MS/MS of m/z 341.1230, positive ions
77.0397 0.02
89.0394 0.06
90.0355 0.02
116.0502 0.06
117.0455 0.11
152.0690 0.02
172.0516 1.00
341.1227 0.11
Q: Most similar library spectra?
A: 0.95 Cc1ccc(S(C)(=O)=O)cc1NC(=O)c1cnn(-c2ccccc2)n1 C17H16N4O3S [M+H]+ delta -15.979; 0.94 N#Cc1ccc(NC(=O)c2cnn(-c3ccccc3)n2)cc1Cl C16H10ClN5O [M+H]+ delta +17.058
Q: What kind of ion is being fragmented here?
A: [M+H]+
Q: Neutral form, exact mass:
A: 340.1147
Q: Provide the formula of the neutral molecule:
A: C15H15F3N4O2
Q: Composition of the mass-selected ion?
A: C15H16F3N4O2+
Q: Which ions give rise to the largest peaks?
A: 89.0394 C4H6FO+
Q: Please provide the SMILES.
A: CC1OCCN(C(=O)c2cnn(-c3ccccc3)n2)C1C(F)(F)F
Q: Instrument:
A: Bruker timsTOF Pro 2
Q: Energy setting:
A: 20/40/60 eV combined
Q: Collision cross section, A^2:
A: 172.3
